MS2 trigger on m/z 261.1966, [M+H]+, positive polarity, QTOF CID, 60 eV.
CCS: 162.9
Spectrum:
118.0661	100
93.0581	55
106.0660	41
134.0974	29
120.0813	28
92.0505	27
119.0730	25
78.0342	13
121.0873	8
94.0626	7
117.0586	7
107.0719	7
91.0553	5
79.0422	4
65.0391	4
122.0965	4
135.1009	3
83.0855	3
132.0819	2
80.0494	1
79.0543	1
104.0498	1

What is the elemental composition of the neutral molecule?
C16H24N2O
Moieties:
amide; pyridine
Annotated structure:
CC(C)(CNC(=O)C(C)(C)C1CC1)c1ccccn1
